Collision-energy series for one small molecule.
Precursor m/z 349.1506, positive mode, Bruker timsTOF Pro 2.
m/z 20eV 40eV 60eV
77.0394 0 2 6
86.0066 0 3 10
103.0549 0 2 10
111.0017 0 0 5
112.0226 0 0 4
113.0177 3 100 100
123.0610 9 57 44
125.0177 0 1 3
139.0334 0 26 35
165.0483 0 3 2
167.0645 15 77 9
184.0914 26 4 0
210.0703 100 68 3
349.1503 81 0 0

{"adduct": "[M+H]+", "fragments": "210.0703 C9H12N3OS+; 123.0610 C8H8F+", "formula": "C17H21FN4OS", "smiles": "Cc1ccc(CNC(=O)NC2CCN(c3nccs3)CC2)cc1F", "name": "3-[(3-fluoro-4-methylphenyl)methyl]-1-[1-(1,3-thiazol-2-yl)piperidin-4-yl]urea"}
